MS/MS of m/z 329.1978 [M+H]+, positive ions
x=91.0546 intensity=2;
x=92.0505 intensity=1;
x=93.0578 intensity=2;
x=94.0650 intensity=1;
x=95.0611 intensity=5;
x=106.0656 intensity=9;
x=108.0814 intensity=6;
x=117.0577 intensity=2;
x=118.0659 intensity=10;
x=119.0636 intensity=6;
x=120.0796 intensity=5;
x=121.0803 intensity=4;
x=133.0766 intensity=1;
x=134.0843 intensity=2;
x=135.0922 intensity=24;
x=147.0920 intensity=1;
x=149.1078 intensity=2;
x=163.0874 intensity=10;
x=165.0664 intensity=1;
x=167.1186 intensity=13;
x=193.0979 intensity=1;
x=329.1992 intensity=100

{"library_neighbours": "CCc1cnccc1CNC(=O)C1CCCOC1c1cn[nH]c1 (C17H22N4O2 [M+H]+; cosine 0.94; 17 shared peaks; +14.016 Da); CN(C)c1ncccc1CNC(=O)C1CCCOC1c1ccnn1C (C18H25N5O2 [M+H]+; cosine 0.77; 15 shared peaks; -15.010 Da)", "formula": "C18H24N4O2", "fragments": "167.1186 C9H15N2O+, 163.0874 C9H11N2O+, 135.0922 C8H11N2+", "rdbe": "9", "name": "(2R,3R)-N-[(3-ethylpyridin-4-yl)methyl]-2-(1-methyl-1H-pyrazol-4-yl)oxane-3-carboxamide", "smiles": "CCc1cnccc1CNC(=O)C1CCCOC1c1cnn(C)c1", "instrument": "Bruker timsTOF Pro 2", "collision_energy": "20/40/60 eV combined", "ccs": "177.8"}
